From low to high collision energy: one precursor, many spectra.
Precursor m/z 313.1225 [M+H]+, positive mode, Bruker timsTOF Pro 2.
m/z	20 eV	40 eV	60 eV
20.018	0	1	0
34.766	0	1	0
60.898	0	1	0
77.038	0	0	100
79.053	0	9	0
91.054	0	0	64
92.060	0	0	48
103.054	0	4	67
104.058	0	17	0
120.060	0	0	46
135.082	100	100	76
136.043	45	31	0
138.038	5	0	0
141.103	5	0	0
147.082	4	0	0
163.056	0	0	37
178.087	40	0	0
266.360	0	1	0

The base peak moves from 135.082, C9H11O+, at the lowest energy to 77.038, C6H5+, at the highest.
Fragments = 178.087 C10H12NO2+, 136.043 C4H10NO2S+, 135.082 C9H11O+, 103.054 C8H7+, 92.060 C7H8+, 91.054 C7H7+, 77.038 C6H5+
Formula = C14H20N2O4S
Smiles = S1(=O)(=O)CCN(C(=O)NCc2cc(C)cc(OC)c2)CC1
